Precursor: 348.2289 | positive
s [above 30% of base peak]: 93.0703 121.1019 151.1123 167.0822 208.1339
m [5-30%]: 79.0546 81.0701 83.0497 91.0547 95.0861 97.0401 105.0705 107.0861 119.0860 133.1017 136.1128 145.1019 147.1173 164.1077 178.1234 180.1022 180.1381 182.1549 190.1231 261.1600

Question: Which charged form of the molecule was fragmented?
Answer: [M+H]+
Question: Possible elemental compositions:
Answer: C19H29N3O3 (+2.1 ppm), C19H29F4N (-5.7 ppm), C16H30F5NO (-9.0 ppm); 20 CHNOPSFCl formulas within 10 ppm
Question: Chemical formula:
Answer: C19H29N3O3
Question: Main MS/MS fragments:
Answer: 208.1339 C12H18NO2+, 151.1123 C10H15O+, 121.1019 C9H13+
Question: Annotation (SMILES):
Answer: CCCc1ncc(CNC(=O)N2CC3(CCOCC3)C3CCCC32)o1
Question: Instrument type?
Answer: Bruker timsTOF Pro 2
Question: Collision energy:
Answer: 40 eV
Question: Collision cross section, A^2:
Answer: 193.8
